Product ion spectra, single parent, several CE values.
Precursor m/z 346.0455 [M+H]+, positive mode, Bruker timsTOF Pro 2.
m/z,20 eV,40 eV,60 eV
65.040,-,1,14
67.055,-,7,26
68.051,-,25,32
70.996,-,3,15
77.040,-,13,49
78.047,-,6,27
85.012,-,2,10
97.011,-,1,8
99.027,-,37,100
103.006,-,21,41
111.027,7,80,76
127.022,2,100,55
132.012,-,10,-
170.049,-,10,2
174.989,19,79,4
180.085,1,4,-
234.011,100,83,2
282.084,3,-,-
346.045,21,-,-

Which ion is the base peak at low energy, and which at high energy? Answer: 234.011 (C7H9ClN3O2S+) and 99.027 (C5H7S+), respectively.
{"fragments": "234.011 C7H9ClN3O2S+, 174.989 C6H7O2S2+, 111.027 C6H7S+, 103.006 C3H4ClN2+, 99.027 C5H7S+, 68.051 C4H6N+", "formula": "C13H16ClN3O2S2", "smiles": "Cc1cc(C)c(S(=O)(=O)N2CCC(n3cc(Cl)cn3)C2)s1"}
